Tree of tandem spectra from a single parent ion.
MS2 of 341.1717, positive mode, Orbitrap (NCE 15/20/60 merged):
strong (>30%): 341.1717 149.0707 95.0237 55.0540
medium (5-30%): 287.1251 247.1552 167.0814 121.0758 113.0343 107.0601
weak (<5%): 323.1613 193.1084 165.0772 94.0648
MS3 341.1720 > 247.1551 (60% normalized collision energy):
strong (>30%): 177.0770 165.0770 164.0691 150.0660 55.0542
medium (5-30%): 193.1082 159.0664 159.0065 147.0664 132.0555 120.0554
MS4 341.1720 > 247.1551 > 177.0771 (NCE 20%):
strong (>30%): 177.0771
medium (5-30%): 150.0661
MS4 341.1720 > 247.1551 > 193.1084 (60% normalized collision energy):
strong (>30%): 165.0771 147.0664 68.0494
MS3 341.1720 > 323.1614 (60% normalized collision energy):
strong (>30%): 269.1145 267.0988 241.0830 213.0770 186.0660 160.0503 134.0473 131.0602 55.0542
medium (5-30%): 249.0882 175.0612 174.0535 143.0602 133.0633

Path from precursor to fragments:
C17H21N6O2+ -(H2O)-> C17H19N6O+
ADDUCT	[M+H]+
FORMULA	C17H20N6O2
SMILES	CCn1c(C)cc2[nH]nc(NC(=O)c3ccnn3C3CCC3)c2c1=O
NAME	1-cyclobutyl-N-{5-ethyl-6-methyl-4-oxo-1H,4H,5H-pyrazolo[4,3-c]pyridin-3-yl}-1H-pyrazole-5-carboxamide
